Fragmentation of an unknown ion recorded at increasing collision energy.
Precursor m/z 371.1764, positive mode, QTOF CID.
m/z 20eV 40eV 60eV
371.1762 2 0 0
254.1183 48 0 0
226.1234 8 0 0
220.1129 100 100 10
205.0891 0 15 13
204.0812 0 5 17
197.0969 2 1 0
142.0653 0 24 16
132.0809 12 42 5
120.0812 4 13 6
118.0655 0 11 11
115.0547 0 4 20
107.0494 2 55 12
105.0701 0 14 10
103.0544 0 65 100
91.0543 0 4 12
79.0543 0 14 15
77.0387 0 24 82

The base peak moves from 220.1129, C16H14N+, at the lowest energy to 103.0544, C8H7+, at the highest.
Give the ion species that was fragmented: [M+H]+. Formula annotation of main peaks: 254.1183 C16H16NO2+; 220.1129 C16H14N+; 205.0891 C15H11N+; 204.0812 C15H10N+; 142.0653 C10H8N+; 132.0809 C9H10N+; 120.0812 C8H10N+; 118.0655 C8H8N+. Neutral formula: C24H22N2O2. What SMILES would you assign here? O=C(COc1ccccc1)NCC(c1ccccc1)c1c[nH]c2ccccc12.
